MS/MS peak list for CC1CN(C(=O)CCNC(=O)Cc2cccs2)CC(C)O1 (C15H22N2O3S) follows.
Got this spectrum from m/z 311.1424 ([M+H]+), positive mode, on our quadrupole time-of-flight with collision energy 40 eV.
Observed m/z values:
72.045 251
97.011 999
98.097 495
116.108 677
125.006 608
126.038 676
154.033 259
170.118 581
CCS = 177.6
